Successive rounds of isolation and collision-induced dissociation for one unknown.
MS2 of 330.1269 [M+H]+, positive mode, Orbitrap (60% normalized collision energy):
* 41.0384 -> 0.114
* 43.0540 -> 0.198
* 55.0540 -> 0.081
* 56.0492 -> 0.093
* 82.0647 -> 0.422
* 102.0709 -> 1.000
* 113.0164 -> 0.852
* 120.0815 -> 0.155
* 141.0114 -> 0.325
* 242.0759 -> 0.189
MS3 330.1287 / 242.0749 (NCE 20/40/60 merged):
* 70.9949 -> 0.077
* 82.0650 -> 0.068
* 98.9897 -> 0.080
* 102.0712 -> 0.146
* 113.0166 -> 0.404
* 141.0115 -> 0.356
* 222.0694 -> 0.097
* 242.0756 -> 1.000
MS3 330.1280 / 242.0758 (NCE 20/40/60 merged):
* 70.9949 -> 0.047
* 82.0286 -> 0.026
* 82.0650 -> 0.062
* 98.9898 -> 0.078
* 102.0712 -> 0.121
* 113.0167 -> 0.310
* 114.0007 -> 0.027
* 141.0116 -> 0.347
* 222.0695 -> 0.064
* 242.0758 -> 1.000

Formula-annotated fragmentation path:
C14H21FN3O3S+, minus CH9FO3 gives C13H12N3S+
C14H21FN3O3S+, minus C4H8O2 gives C10H13FN3OS+
- Give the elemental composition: C14H20FN3O3S
- What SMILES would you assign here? CC(C)C(=O)Nc1nc(CC(=O)N2CC(F)CC2CO)cs1
